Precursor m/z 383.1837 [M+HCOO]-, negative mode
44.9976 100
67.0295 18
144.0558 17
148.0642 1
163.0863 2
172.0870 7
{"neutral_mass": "338.1855", "candidate_formulas": "C18H22N6O (0.0 ppm), C10H23F5N6O (+0.4 ppm), C14H27FN2O6 (+0.5 ppm), C15H31O6P (-1.0 ppm), C16H31ClO5 (-1.5 ppm); 20 CHNOPSFCl formulas within 5 ppm", "formula": "C18H22N6O", "precursor_ion": "C19H23N6O3-", "fragments": "67.0295 C3H3N2-", "rdbe": "11", "smiles": "Cc1nn(C)c(C)c1CCC(=O)NCc1ccc(-n2ccnc2)nc1", "instrument": "Orbitrap ID-X", "collision_energy": "NCE 60%"}
